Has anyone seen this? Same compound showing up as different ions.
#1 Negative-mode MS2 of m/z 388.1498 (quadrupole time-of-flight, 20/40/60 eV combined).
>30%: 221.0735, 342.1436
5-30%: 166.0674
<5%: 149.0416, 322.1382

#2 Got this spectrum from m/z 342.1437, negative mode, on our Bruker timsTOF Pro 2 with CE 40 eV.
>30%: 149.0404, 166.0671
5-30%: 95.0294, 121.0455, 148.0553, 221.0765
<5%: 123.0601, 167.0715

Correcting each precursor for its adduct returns 343.1516 from 388.1498 as [M+HCOO]-; 343.1510 from 342.1437 as [M-H]-.
formula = C16H20F3N3O2
fragments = from the [M-H]- precursor, 166.0671 C9H9FNO-, 149.0404 C9H6FO-, 148.0553 C9H7FN-, 121.0455 C8H6F-, 95.0294 C6H4F-
name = 3-[(4,4-difluoropiperidine-1-carbonyl)amino]-2-[(4-fluorophenyl)methyl]propanamide
smiles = NC(=O)C(CNC(=O)N1CCC(F)(F)CC1)Cc1ccc(F)cc1
